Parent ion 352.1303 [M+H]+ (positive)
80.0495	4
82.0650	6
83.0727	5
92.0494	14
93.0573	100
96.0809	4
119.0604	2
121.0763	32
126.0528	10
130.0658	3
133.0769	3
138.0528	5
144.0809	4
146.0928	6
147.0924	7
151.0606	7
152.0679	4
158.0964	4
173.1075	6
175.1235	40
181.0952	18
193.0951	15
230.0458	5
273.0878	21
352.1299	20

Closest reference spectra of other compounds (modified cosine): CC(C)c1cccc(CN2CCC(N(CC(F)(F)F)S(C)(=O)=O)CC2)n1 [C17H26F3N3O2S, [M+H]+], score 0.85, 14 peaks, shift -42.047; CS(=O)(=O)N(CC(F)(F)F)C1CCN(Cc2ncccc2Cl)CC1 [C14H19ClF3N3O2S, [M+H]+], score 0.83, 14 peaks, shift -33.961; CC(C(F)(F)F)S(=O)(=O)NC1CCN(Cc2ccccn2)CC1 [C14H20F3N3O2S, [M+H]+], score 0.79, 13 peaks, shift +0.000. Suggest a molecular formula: C14H20F3N3O2S. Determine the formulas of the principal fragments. 273.0878 C9H16F3N2O2S+; 181.0952 C7H12F3N2+; 175.1235 C11H15N2+; 121.0763 C7H9N2+; 93.0573 C6H7N+. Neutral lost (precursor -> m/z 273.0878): C5H5N. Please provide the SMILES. CS(=O)(=O)N(CC(F)(F)F)C1CCN(Cc2ccccn2)CC1. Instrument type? Bruker timsTOF Pro 2. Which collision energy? 40 eV. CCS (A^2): 174.6.
